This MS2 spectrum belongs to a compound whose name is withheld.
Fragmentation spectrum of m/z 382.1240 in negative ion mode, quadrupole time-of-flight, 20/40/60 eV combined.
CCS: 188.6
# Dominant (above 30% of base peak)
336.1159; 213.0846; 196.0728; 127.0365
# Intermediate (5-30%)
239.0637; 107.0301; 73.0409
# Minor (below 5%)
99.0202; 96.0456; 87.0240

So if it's [M+HCOO]-, the molecule itself is 382.1240 - 44.9982 = 337.1258 Da.
Of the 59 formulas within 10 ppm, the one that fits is C16H17F2N3O3 (+5.9 ppm, RDBE 9).
Subformula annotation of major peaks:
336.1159 C16H16F2N3O3-, loss of formic acid from the adduct (CH2O2)
239.0637 C11H9F2N2O2-, loss of C6H9NO3
213.0846 C10H11F2N2O-, loss of C7H7NO4
196.0728 C8H10N3O3-, loss of C9H8F2O2
127.0365 C7H5F2-, loss of C10H13N3O5
107.0301 C7H4F-, loss of C10H14FN3O5
99.0202 C3H3N2O2-, loss of C14H15F2NO3
73.0409 C2H5N2O-, loss of C15H13F2NO4
Which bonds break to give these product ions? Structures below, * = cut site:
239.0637 *C(=O)NCC(=O)NCCc1cc(F)cc(F)c1
213.0846 *NCC(=O)NCCc1cc(F)cc(F)c1
196.0728 *NC(=O)CNC(=O)NCc1ccco1
127.0365 *Cc1cc(F)cc(F)c1
In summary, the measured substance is O=C(CNC(=O)NCc1ccco1)NCCc1cc(F)cc(F)c1, of composition C16H17F2N3O3.
